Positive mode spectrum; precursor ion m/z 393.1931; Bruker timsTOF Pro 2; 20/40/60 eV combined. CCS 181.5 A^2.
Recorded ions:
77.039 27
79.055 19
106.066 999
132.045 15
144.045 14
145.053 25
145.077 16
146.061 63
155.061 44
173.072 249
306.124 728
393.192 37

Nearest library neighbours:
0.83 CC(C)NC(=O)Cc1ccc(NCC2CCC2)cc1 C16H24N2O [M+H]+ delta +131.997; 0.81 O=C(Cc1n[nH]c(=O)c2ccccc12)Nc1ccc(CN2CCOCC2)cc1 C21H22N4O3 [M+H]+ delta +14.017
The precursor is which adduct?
[M+H]+
Which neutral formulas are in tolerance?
C19H31ClF2N2S (-1.6 ppm), C12H31ClFN6O3P (-2.4 ppm), C22H24N4O3 (+2.5 ppm), C27H24N2O (-7.8 ppm), C10H21F5N10O (+9.8 ppm); 91 CHNOPSFCl formulas within 10 ppm
Anyone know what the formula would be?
C22H24N4O3
Which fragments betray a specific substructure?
77.039 = phenyl
What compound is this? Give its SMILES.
c1(CN2CCOCC2)ccc(NC(=O)Cc2nn(C)c(=O)c3ccccc23)cc1
